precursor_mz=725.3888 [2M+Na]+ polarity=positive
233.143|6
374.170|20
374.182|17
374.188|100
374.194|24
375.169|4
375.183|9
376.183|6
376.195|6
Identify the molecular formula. C18H29N3O2S. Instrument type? Bruker timsTOF Pro 2. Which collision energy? 60 eV. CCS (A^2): 276.1.
